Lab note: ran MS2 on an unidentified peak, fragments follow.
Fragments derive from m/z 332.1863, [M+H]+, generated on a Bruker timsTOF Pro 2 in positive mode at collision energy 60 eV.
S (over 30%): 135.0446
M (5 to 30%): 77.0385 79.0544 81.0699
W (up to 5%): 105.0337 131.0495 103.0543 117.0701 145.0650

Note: [M+H]+ assumed; M = 332.1863 - 1.0073 = 331.1790 Da.
Note: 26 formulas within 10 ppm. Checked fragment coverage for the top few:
C12H25N7O2S -0.1 ppm, 96%
C19H25NO4 +2.0 ppm, 100%
C13H26N5O3P +5.1 ppm, 96%
best_formula=C19H25NO4 ppm_error=+2.0 rdbe=8
Reading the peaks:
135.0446 C8H7O2+, loss of C11H19NO2
131.0495 C9H7O+, loss of C10H19NO3
105.0337 C7H5O+, loss of C12H21NO3
103.0543 C8H7+, loss of C11H19NO4
81.0699 C6H9+, loss of C13H17NO4
79.0544 C6H7+, loss of C13H19NO4
77.0385 C6H5+, loss of C13H21NO4; phenyl
Product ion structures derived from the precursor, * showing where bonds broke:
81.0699 *C1(*)CCCCC1
79.0544 *C1(*)CCCCC1
Identified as O=C(N1CCC(O)CC1)C1(c2ccc3c(c2)OCO3)CCCCC1 (molecular formula C19H25NO4).
